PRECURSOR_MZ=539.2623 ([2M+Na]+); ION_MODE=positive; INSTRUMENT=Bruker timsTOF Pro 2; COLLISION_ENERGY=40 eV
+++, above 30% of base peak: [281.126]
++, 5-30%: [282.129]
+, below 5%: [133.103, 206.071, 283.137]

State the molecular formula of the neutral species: C15H18N2O2
Assign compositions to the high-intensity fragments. 281.126 C15H18N2NaO2+
Annotation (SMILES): CC1OCCN(C(=O)c2cccc3[nH]ccc23)C1C
